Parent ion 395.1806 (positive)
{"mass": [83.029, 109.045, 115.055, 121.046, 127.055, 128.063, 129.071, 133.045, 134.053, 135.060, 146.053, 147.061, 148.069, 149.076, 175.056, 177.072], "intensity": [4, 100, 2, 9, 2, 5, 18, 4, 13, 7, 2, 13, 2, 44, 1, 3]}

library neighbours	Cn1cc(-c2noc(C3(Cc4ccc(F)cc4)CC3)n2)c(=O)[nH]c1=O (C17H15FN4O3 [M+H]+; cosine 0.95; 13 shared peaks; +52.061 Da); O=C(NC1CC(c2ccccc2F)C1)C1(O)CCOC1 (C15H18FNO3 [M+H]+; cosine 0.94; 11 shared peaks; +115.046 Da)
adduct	[M+H]+
candidate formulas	C20H27FN2O3S (+1.7 ppm), C19H29ClF2O4 (+2.7 ppm), C16H28F5O3P (+9.4 ppm); 106 CHNOPSFCl formulas within 10 ppm
formula	C20H27FN2O3S
rdbe	8
smiles	CN=S1(=O)CCC2(CC1)CN(C(=O)C1(Cc3ccccc3F)CC1)CCO2
instrument	Bruker timsTOF Pro 2
collision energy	60 eV
ccs	189.1
